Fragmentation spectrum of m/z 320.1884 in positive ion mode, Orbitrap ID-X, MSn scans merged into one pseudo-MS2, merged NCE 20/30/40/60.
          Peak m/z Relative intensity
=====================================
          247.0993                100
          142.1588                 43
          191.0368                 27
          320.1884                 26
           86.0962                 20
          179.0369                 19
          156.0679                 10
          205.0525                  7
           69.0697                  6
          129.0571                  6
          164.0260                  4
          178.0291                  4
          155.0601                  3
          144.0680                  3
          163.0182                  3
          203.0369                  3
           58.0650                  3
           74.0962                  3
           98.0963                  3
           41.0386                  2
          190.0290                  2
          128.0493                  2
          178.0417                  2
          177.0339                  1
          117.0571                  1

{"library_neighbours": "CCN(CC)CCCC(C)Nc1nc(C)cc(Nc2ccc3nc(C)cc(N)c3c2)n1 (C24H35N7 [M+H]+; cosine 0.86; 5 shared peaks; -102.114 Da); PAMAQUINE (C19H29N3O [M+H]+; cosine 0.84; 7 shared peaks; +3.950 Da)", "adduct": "[M+H]+", "candidate_formulas": "C18H26ClN3 (-1.3 ppm), C16H30FNS2 (+2.4 ppm), C13H23F2N5O2 (-2.7 ppm), C15H27ClFN3O (-4.8 ppm); 10 CHNOPSFCl formulas within 5 ppm", "formula": "C18H26ClN3", "fragments": "247.0993 C14H16ClN2+; 191.0368 C10H8ClN2+; 142.1588 C9H20N+", "class": "Quinolines and derivatives / Aminoquinolines and derivatives", "smiles": "CCN(CC)CCCC(C)Nc1ccnc2cc(Cl)ccc12", "name": "Chloroquine"}
